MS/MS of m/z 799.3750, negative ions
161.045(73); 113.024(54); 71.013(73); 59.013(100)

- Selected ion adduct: [M+HCOO]-
- Monoisotopic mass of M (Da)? 754.3776
- Deduce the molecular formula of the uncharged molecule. C38H58O15
- Precursor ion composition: C39H59O17-
- Main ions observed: 161.045 C6H9O5-, 71.013 C3H3O2-, 59.013 C2H3O2-
- Anything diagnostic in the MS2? 113.024 = hexuronic-acid or hexose ring fragment; 59.013 = acetate or sugar cross-ring ion
- What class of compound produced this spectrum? Lipids and lipid-like molecules > Steroids and steroid derivatives > Steroid lactones
- Suggested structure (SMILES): C1OC(=O)C=C1C1CCC2(O)C3CCC4CC(OC5OC(CO)C(OC6OC(C)C(O)C(OC)C6O)C(O)C5O)CC(OC(C)=O)C4(C)C3CCC12C
- Instrument: Orbitrap ID-X
- Which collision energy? merged NCE 20/30/60
